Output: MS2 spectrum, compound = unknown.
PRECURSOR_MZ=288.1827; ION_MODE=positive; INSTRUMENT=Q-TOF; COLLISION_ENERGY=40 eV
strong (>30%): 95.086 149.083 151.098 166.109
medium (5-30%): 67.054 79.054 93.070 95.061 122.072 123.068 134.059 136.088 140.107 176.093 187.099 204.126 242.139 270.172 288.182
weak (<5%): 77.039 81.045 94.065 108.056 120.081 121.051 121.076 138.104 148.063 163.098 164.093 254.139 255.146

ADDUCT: [M+H]+
PRECURSOR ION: C15H22N5O+
FRAGMENTS: 270.172 C15H20N5+, 176.093 C8H10N5+, 166.109 C7H12N5+, 151.098 C7H11N4+, 149.083 C7H9N4+, 140.107 C8H14NO+, 123.068 C5H7N4+, 95.086 C7H11+
FORMULA: C15H21N5O
SMILES: CCc1nn(C)c2[nH]nc(NC(=O)C3CC4CCC3C4)c12
